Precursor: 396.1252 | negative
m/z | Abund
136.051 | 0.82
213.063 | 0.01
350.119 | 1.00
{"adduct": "[M+HCOO]-", "neutral_mass": "351.1262", "candidate_formulas": "C16H19ClFN5O (+2.2 ppm), C15H19FN5O2P (+2.7 ppm), C13H23ClFN5OS (-7.4 ppm), C13H19F2N3O6 (+8.0 ppm); 74 CHNOPSFCl formulas within 10 ppm", "formula": "C16H19ClFN5O", "precursor_ion": "C17H20ClFN5O3-", "fragments": "350.119 C16H18ClFN5O-, 136.051 C6H6N3O-", "groups": "aniline nitrogen, urea, benzene ring, piperazine, pyrazole, aryl fluoride, aryl chloride", "smiles": "Cc1cc(CNC(=O)N2CCN(c3ccc(F)cc3Cl)CC2)n[nH]1", "instrument": "Bruker timsTOF Pro 2", "collision_energy": "20 eV", "ccs": "190.4"}
